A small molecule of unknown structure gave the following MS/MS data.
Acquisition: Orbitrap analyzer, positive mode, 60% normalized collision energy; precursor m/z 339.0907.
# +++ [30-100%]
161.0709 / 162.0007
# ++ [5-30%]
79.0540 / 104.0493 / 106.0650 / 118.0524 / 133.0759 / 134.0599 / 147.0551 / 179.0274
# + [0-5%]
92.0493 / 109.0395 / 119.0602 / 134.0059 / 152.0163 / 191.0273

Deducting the [M+H]+ adduct from the precursor gives 339.0907 - 1.0073 = 338.0834 Da.
48 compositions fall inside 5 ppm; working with C17H14N4O2S (-1.0 ppm; RDBE 13).
Top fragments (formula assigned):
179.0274 C8H7N2OS+, loss of C9H8N2O
162.0007 C8H4NOS+, loss of C9H11N3O
161.0709 C9H9N2O+, loss of C8H6N2OS
147.0551 C8H7N2O+, loss of C9H8N2OS
133.0759 C8H9N2+, loss of C9H6N2O2S
Fragmentation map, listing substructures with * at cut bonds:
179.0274 *NC(=O)c1ccc2ncsc2c1
162.0007 *C(=O)c1ccc2ncsc2c1
161.0709 *Cc1ccc(-c2ccnn2C)o1
147.0551 *c1ccc(-c2ccnn2C)o1
In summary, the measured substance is n1csc2cc(C(=O)NCc3ccc(-c4ccnn4C)o3)ccc12, of composition C17H14N4O2S.
